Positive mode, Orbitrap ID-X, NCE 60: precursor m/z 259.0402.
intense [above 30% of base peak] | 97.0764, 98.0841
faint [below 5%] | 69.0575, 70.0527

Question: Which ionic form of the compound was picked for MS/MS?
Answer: [M+H]+
Question: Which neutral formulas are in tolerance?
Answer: C11H12Cl2N2O (+1.0 ppm), C10H6N6OS (+2.1 ppm), C8H13Cl2FN2O2 (-3.4 ppm), C11H8F2O5 (-4.1 ppm); 19 CHNOPSFCl formulas within 5 ppm
Question: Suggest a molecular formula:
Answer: C11H12Cl2N2O
Question: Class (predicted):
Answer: Benzenoids > Benzene and substituted derivatives > Halobenzenes
Question: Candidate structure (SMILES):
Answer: CC(Oc1c(Cl)cccc1Cl)C1=NCCN1
Question: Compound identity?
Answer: Lofexidine
